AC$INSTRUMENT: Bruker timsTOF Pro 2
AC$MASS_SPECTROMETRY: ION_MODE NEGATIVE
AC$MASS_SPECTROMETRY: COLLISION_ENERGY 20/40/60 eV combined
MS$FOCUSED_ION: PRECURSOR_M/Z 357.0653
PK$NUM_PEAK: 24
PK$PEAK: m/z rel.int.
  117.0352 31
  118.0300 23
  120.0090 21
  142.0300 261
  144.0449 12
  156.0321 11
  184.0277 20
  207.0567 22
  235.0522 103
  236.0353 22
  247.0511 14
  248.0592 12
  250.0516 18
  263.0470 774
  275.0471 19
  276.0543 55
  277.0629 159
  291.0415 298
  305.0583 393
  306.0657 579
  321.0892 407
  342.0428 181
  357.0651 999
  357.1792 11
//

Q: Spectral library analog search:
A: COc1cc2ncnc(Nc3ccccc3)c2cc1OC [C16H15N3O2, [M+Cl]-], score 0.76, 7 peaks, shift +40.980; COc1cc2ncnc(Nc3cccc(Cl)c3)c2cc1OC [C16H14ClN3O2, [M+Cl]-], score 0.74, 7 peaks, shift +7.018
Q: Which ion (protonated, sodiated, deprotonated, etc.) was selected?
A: [M-H]-
Q: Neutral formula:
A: C18H15ClN2O4
Q: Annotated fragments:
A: 342.0428 C17H11ClN2O4-, 321.0892 C18H13N2O4-, 306.0657 C17H10N2O4-, 291.0415 C16H7N2O4-, 276.0543 C16H8N2O3-, 117.0352 C8H5O-
Q: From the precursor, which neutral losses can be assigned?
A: CH3 (a methyl radical) to 342.0428, ClH (hydrogen chloride) to 321.0892
Q: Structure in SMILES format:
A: COc1cc2nc(C(Cl)=Cc3ccc(O)cc3)[nH]c(=O)c2cc1OC
